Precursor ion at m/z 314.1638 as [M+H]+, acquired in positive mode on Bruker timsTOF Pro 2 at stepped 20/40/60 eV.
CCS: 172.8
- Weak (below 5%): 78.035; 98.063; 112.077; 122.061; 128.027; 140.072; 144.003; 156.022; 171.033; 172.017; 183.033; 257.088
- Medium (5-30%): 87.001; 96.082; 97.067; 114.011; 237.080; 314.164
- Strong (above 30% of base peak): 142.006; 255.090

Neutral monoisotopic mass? 313.1557. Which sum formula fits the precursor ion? C15H25ClN3O2+. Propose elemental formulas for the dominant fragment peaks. 255.090 C12H16ClN2O2+, 237.080 C12H14ClN2O+, 142.006 C6H5ClNO+, 114.011 C5H5ClN+, 96.082 C6H10N+. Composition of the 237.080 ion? C12H14ClN2O+. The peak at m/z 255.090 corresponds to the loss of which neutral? C3H9N. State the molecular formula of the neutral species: C15H24ClN3O2. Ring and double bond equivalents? 5. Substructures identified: amide; alcohol; secondary amine; piperidine; aryl chloride. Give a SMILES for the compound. CC(C)NC1(CO)CCN(C(=O)c2cc(Cl)cn2C)CC1.
